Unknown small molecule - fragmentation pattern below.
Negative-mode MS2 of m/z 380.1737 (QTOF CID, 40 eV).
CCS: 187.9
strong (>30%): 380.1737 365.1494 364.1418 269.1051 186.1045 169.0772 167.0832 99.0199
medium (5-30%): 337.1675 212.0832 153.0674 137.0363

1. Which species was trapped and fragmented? [M-H]-
2. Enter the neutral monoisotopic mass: 381.1801
3. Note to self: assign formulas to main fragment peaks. 365.1494 C19H19N5O3-; 364.1418 C19H18N5O3-; 337.1675 C19H21N4O2-; 269.1051 C14H13N4O2-; 186.1045 C11H12N3-; 169.0772 C11H9N2-; 167.0832 C8H11N2O2-; 99.0199 C3H3N2O2-
4. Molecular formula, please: C20H23N5O3
5. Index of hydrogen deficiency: 12
6. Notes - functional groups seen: amide, imide, urea, benzene ring, pyrazole
7. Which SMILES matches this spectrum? CC1(C2CC2)NC(=O)N(CC(=O)NCCc2cnn(-c3ccccc3)c2)C1=O
